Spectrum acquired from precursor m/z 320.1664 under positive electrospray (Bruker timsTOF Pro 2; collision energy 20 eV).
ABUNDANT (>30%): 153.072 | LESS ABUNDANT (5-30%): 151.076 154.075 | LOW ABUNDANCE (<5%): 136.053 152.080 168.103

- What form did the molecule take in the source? [M+H]+
- What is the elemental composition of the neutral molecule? C18H22FNO3
- What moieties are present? methoxy; secondary amine; benzene ring; aryl fluoride
- SMILES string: COc1ccc(C(C)NCc2cccc(OC)c2OC)c(F)c1
